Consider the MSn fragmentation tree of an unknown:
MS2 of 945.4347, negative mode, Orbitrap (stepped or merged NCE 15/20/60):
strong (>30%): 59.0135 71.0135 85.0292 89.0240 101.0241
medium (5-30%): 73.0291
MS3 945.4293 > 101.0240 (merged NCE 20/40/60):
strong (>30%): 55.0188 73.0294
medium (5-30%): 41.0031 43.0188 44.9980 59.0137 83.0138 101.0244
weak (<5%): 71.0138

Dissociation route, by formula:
C45H69O21- -(C41H64O18)-> C4H5O3-
adduct: [M+HCOO]-
formula: C44H68O19
smiles: COC1CC(OC2CCC3(C)C(CCC4C3CCC3(C)C(C5=CC(=O)OC5)C(OC(C)=O)CC43O)C2)OC(C)C1OC1OC(COC2OC(CO)C(O)C(O)C2O)C(O)C(O)C1O
name: challenge-055
main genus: Nerium
